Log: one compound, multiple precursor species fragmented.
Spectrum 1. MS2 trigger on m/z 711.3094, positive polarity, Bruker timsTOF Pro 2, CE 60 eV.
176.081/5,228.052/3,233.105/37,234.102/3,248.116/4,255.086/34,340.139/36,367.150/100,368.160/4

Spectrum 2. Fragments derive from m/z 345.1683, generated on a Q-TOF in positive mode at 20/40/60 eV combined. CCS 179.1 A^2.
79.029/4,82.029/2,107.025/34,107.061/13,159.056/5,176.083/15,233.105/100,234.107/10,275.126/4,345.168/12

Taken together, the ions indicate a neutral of 344.1601 from 711.3094 as [2M+Na]+, 344.1610 from 345.1683 as [M+H]+.
1. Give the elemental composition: C16H20N6O3
2. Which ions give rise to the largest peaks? from the [M+H]+ precursor, 275.126 C12H15N6O2+; 233.105 C11H13N4O2+; 176.083 C9H10N3O+; 107.061 C6H7N2+; 107.025 C5H3N2O+
3. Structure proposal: CC(C)c1nc(C2CCCN2c2c(C#N)c(=O)n(C)c(=O)n2C)no1
